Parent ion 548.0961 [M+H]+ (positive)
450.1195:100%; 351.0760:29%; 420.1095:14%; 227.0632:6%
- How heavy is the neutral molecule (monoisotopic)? 547.0891
- Possible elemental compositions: C23H20F2N5O5PS (-0.5 ppm), C15H20ClF2N7O11 (+2.0 ppm), C24H17ClF3N5O5 (+3.3 ppm); 329 CHNOPSFCl formulas within 5 ppm
- Formula: C23H20F2N5O5PS
- Based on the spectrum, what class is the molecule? Phenylpropanes
- Connectivity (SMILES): CC(c1nc(-c2ccc(C#N)cc2)cs1)C(Cn1cncn1)(OCOP(=O)(O)O)c1ccc(F)cc1F
- Molecule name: Fosravuconazole
- Which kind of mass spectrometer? Orbitrap ID-X
- Collision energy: NCE 15
